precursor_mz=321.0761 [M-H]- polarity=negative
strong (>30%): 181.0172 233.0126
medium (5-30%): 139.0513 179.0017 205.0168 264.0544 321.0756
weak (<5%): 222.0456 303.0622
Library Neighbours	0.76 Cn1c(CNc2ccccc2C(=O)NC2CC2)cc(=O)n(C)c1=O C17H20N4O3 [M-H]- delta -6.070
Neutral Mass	322.0833
Formula	C14H15ClN4O3
Precursor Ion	C14H14ClN4O3-
Fragments	264.0544 C12H11ClN3O2-; 181.0172 C8H6ClN2O-; 139.0513 C6H7N2O2-
Rdbe	9
Smiles	Cn1c(CNc2cc(Cl)ccc2C(N)=O)cc(=O)n(C)c1=O
Instrument	Bruker timsTOF Pro 2
Collision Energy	20 eV
Ccs	173.8
